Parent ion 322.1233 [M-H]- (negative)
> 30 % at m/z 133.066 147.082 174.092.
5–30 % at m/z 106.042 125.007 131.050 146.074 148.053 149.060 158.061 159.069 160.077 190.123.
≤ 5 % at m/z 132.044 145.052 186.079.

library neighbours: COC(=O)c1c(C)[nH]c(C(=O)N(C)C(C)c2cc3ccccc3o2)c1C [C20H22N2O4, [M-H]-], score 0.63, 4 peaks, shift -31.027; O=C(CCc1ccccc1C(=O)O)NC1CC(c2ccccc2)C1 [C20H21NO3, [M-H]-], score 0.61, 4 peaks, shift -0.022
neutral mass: 323.1304
formula: C15H21N3O3S
fragments: 147.082 C10H11O-
smiles: COc1cc(C(C)C)c(S(=O)(=O)Nc2cnn(C)c2)cc1C
instrument: Bruker timsTOF Pro 2
collision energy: 60 eV
ccs: 177.9
